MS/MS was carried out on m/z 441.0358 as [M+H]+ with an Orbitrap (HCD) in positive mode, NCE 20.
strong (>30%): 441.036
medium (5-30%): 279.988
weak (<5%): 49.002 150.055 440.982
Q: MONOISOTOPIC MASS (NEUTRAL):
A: 440.0284
Q: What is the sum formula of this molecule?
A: C20H14BrFN4O2
Q: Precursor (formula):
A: C20H15BrFN4O2+
Q: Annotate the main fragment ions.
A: 150.055 C8H8NO2+
Q: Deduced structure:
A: Fc1ccc(-c2nc3cnc(Br)cn3c2Nc2ccc3c(c2)OCCO3)cc1
Q: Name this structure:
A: 6-bromo-N-(2,3-dihydro-1,4-benzodioxin-6-yl)-2-(4-fluorophenyl)imidazo[1,2-a]pyrazin-3-amine
